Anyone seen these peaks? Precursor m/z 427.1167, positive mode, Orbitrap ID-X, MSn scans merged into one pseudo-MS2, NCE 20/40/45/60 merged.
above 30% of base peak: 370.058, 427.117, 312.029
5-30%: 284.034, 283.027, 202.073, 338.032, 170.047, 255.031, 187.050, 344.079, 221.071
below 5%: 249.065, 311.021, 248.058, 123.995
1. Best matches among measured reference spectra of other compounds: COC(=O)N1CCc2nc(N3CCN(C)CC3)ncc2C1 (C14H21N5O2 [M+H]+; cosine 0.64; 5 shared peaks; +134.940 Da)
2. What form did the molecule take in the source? [M+H]+
3. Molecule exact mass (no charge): 426.1095
4. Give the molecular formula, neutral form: C21H19ClN4O4
5. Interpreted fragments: 370.058 C18H13ClN3O4+; 338.032 C17H9ClN3O3+; 283.027 C15H8ClN2O2+
6. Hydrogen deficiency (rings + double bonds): 14
7. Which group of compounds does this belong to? Organoheterocyclic compounds > Quinolines and derivatives > Quinoline carboxamides
8. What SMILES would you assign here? COc1cc2nccc(Oc3ccc(NC(=O)NC4CC4)c(Cl)c3)c2cc1C(N)=O
9. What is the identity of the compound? Lenvatinib
